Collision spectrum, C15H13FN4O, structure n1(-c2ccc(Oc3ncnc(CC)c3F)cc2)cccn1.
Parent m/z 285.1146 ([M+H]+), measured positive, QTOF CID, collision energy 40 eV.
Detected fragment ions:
89.0389 (15), 90.0374 (4), 96.0450 (5), 115.0545 (8), 116.0503 (100), 142.0539 (19, C6H7FN2O+), 143.0609 (68, C9H7N2+), 170.0716 (39), 185.0823 (4), 214.0784 (3), 217.0777 (6, C12H10FN2O+), 241.0884 (4, C13H10FN4+), 258.1044 (3), 270.0916 (6, C14H11FN4O+), 285.1149 (14, C15H14FN4O+)
CCS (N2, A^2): 171.7
